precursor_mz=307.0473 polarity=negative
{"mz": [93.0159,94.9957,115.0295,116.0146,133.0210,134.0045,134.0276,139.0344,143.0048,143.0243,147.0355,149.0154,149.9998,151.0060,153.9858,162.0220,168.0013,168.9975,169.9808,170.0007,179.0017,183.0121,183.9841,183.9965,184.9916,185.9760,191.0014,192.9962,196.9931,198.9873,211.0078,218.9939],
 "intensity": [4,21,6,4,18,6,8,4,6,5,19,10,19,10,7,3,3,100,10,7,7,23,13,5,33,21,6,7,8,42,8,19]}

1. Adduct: [M-H]-
2. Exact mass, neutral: 308.0539
3. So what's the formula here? C12H12ClF3N2O2
4. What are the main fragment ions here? 218.9939 C8H3ClF3N2-, 198.9873 C8H2ClF2N2-, 183.9841 C7H2ClFN2O-, 183.0121 C8H5ClFN2-, 168.9975 C7H3ClFN2-, 149.0154 C7H2FN2O-, 147.0355 C8H4FN2-, 133.0210 C7H2FN2-
5. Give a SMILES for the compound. O=C(Nc1ccc(Cl)c(F)c1N1CCOCC1)C(F)F
6. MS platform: Bruker timsTOF Pro 2
7. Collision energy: 60 eV
